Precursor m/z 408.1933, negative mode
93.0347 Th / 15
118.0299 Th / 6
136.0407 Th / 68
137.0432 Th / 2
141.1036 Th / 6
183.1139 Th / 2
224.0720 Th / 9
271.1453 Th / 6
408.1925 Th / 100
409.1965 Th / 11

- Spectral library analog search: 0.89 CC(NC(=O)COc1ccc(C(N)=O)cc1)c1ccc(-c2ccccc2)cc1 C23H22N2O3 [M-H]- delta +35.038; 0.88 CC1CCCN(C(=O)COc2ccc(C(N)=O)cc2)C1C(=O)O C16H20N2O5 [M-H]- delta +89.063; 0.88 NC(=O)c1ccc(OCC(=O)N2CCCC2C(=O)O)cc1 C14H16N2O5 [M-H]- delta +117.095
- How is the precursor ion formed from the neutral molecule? [M-H]-
- Formula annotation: C23H27N3O4
- SMILES: NC(=O)CC1CCCN(C(=O)CC(NC(=O)c2ccc(O)cc2)c2ccccc2)C1
- Instrument: Bruker timsTOF Pro 2
- Collision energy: 20/40/60 eV combined
- Collision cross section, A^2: 196.2
